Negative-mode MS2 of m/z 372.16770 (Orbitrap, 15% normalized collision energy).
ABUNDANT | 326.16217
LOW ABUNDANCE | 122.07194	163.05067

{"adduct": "[M+HCOO]-", "neutral_mass": "327.1695", "formula": "C17H21N5O2", "groups": "amide; benzene ring", "smiles": "CCc1nc(C(C)NC(=O)c2ccc3c(c2)CCN3C(C)=O)n[nH]1"}
